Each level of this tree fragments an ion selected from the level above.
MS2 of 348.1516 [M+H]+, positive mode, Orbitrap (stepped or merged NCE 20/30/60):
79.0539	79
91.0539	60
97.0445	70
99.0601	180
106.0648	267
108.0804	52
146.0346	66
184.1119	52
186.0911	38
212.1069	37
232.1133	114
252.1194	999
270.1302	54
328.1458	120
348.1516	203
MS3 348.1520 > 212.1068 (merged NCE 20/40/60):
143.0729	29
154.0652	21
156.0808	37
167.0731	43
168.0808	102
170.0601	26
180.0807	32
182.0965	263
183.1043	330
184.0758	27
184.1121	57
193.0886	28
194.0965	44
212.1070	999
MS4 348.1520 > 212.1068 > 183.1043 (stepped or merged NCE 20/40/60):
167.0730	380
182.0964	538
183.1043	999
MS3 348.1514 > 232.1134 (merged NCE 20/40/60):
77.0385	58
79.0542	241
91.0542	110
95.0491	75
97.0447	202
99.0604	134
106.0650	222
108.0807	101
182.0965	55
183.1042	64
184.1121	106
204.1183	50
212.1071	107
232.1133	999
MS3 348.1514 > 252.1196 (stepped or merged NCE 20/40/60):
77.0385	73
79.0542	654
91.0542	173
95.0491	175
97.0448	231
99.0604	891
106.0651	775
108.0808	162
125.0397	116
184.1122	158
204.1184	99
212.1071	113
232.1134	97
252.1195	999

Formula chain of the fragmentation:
C18H20F2N3O2+ -(C4H6F2N2O)-> C14H14NO+ -(CHO)-> C13H13N+
C18H20F2N3O2+ -(C4H5FN2O)-> C14H15FNO+
C18H20F2N3O2+ -(C4H4N2O)-> C14H16F2NO+
Formula	C18H19F2N3O2
Name	3,3-difluoro-N-{3-[(2-oxo-1,2-dihydropyrimidin-1-yl)methyl]phenyl}cyclohexane-1-carboxamide
Smiles	O=C(Nc1cccc(Cn2cccnc2=O)c1)C1CCCC(F)(F)C1
